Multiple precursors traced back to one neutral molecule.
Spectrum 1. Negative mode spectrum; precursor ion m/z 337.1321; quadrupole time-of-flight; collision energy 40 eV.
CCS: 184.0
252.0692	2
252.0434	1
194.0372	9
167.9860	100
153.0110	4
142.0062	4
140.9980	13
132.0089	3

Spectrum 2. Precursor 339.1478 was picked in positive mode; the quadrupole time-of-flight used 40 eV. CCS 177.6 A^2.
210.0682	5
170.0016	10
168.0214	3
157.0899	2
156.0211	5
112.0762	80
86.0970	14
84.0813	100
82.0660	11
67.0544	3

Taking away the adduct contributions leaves 338.1394 from 337.1321 as [M-H]-; 338.1405 from 339.1478 as [M+H]+.
FORMULA	C17H23ClN2O3
FRAGMENTS	from the [M+H]+ precursor, 170.0016 C7H5ClNO2+, 112.0762 C6H10NO+, 86.0970 C5H12N+, 84.0813 C5H10N+, 82.0660 C5H8N+
SMILES	CN(C(=O)Nc1cc(Cl)ccc1OCC1CCOC1)C1CCC1
